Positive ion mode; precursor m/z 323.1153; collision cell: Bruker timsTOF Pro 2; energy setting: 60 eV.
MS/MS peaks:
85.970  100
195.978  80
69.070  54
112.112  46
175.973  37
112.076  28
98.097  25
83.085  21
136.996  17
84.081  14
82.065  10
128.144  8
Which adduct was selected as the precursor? [M+H]+. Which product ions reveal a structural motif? 84.081 = tetrahydropyridinium (piperidine type). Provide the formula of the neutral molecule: C12H17F3N4OS. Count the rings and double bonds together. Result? 5. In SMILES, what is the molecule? CC(C)C1CCN(C(=O)Nc2nnc(C(F)(F)F)s2)CC1. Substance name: 4-(propan-2-yl)-N-[5-(trifluoromethyl)-1,3,4-thiadiazol-2-yl]piperidine-1-carboxamide.
